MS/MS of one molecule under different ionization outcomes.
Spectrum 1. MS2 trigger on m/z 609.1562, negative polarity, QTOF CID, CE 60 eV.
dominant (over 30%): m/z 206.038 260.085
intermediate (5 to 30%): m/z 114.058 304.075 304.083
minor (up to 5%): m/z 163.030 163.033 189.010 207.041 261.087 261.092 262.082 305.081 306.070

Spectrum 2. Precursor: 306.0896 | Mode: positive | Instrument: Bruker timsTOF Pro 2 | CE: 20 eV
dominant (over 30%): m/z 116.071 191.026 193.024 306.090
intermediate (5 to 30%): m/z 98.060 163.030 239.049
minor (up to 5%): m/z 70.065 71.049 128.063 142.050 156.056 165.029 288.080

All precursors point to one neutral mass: 305.0817 from 609.1562 as [2M-H]-, 305.0823 from 306.0896 as [M+H]+.
Question: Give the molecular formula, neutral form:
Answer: C16H16ClNO3
Question: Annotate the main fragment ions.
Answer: from the [2M-H]- precursor, 304.075 C16H15ClNO3-; 260.085 C15H15ClNO-; 206.038 C11H9ClNO-; 163.033 C10H8Cl-; 114.058 C5H8NO2-
Question: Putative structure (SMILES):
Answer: OC(=O)C1CCN(C(=O)C2C3Cc4c(Cl)cccc4C32)C1
